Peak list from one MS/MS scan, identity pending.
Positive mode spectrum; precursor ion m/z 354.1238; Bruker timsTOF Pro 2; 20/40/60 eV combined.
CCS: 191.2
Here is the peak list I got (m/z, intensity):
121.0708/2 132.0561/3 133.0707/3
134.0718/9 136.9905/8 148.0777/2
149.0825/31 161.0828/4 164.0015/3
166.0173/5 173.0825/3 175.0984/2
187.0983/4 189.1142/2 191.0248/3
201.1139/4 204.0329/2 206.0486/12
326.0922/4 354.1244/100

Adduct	[M+Na]+
Neutral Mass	331.1332
Formula	C17H18FN3O3
Groups	amide, benzene ring, aryl fluoride
Smiles	O=C(NCC1CCOC1c1nc(C2CC2)no1)c1ccccc1F
